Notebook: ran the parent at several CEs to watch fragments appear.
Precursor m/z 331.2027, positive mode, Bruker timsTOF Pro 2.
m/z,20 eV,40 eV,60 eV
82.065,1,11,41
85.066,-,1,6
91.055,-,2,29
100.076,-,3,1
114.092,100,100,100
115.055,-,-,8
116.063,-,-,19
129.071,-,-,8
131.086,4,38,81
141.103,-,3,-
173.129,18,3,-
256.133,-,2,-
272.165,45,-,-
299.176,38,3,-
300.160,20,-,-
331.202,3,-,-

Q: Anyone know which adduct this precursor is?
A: [M+H]+
Q: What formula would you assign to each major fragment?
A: 300.160 C18H22NO3+; 299.176 C18H23N2O2+; 272.165 C17H22NO2+; 173.129 C8H17N2O2+; 131.086 C10H11+; 116.063 C9H8+; 114.092 C6H12NO+; 91.055 C7H7+
Q: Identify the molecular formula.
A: C19H26N2O3
Q: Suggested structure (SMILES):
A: CNC(=O)C1(COC)CCCN1C(=O)Cc1ccc2c(c1)CCC2
